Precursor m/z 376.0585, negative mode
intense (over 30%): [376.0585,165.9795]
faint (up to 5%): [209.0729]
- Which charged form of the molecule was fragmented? [M-H]-
- Determine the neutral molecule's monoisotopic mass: 377.0657
- What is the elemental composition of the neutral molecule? C20H15N3OS2
- Identify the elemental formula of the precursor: C20H14N3OS2-
- Write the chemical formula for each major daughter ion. 165.9795 C7H4NS2-
- double_bond_equivalents: 15
- Connectivity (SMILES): Cc1ccc(-c2cccnc2)cc1NC(=O)c1cnc(-c2ccsc2)s1
- Instrument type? Bruker timsTOF Pro 2
- CE: 20/40/60 eV combined
- Collision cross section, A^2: 196.2
